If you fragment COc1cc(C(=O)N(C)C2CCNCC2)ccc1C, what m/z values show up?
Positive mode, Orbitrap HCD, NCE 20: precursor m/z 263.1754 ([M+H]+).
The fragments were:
mz,intensity,formula
56.0495,51,C3H6N+
84.0807,999,C5H10N+
149.0597,818,C9H9O2+
180.1021,407,C10H14NO2+
263.1756,746,C15H23N2O2+
